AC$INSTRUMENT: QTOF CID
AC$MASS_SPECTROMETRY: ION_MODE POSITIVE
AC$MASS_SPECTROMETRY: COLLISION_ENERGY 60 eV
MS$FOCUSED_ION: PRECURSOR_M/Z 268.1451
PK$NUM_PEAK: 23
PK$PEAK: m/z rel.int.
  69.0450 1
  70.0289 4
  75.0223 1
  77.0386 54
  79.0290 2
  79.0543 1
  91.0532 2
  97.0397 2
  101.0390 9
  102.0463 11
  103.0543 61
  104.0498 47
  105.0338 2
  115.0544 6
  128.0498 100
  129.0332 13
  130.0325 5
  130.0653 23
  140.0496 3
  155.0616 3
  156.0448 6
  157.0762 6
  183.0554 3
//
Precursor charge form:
[M+H]+
Which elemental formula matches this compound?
C16H17N3O
What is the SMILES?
CC(NC(=O)c1cncnc1-c1ccccc1)C1CC1
